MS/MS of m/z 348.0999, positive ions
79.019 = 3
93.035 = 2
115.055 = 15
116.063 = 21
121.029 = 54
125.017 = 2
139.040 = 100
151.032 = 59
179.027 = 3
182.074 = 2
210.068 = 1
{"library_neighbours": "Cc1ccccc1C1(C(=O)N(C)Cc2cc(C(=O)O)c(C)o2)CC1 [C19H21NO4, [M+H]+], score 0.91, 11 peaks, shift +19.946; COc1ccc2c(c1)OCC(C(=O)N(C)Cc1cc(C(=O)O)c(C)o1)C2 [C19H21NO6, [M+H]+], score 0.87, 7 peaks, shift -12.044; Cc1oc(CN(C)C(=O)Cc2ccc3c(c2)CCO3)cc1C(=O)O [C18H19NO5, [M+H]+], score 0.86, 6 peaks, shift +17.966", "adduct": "[M+H]+", "candidate_formulas": "C10H20Cl2FN5O3 (-0.3 ppm), C18H18ClNO4 (+0.5 ppm), C11H20F2NO7P (-5.5 ppm), C11H20F3N3O2S2 (-6.6 ppm); 88 CHNOPSFCl formulas within 10 ppm", "formula": "C18H18ClNO4", "fragments": "151.032 C9H8Cl+; 139.040 C7H7O3+; 121.029 C7H5O2+", "groups": "carboxylic acid, amide, benzene ring, furan, aryl chloride", "smiles": "Cc1oc(CN(C)C(=O)C2(c3cccc(Cl)c3)CC2)cc1C(=O)O", "instrument": "Bruker timsTOF Pro 2", "collision_energy": "40 eV", "ccs": "181.8"}
